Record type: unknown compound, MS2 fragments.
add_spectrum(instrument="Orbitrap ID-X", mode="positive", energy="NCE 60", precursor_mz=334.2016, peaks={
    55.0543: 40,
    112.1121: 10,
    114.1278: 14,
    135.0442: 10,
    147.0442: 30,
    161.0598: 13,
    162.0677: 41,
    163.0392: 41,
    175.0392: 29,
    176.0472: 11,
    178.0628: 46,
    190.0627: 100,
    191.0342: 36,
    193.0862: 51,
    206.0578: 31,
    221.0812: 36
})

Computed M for [M+H]+: 334.2016 - 1.0073 = 333.1943
10 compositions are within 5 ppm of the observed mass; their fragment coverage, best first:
C19H27NO4 +0.9 ppm, 100%
C17H29F2NOS +1.6 ppm, 81%
C14H28ClN5O2 +3.5 ppm, 50%
With C19H27NO4, the peak at m/z 162.0677 becomes C10H10O2+; with C17H29F2NOS it stays unassigned.
Top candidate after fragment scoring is C19H27NO4 at +0.9 ppm with RDBE 7.
Sub-formulas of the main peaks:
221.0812 C12H13O4+, loss of C7H15N
193.0862 C11H13O3+, loss of C8H15NO
190.0627 C11H10O3+, loss of C8H18NO
178.0628 C10H10O3+, loss of C9H18NO
163.0392 C9H7O3+, loss of C10H21NO; caffeoyl acylium
162.0677 C10H10O2+, loss of C9H18NO2
55.0543 C4H7+, loss of C15H21NO4
Fragment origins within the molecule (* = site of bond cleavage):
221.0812 *C(=O)C=Cc1cc(OC)c(OC)c(OC)c1
193.0862 *C=Cc1cc(OC)c(OC)c(OC)c1
Confirmed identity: Cinoctramide, C19H27NO4, COc1cc(C=CC(=O)N2CCCCCCC2)cc(OC)c1OC
No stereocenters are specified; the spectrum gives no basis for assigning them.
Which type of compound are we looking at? Phenylpropanoids and polyketides / Cinnamic acids and derivatives
